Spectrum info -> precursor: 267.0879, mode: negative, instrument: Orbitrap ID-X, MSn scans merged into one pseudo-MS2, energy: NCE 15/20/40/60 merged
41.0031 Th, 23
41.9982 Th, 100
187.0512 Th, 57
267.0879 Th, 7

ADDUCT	[M-H]-
NEUTRAL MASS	268.0960
FORMULA	C14H12N4O2
DIAGNOSTIC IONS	41.9982 = cyanate
SMILES	O=C(NCc1cnc[nH]1)c1cc(-c2ccccc2)no1
